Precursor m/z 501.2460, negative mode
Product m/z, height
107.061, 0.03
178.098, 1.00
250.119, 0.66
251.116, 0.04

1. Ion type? [2M-H]-
2. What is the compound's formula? C12H17N3O3
3. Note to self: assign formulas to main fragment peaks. 250.119 C12H16N3O3-; 178.098 C9H12N3O-; 107.061 C6H7N2-
4. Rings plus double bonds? 6
5. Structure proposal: CCN(CCC(=O)O)C(=O)c1cc(C2CC2)[nH]n1
6. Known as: 3-[1-(5-cyclopropyl-1H-pyrazol-3-yl)-N-ethylformamido]propanoic acid
7. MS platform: Bruker timsTOF Pro 2
8. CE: 20/40/60 eV combined
9. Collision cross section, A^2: 226.4
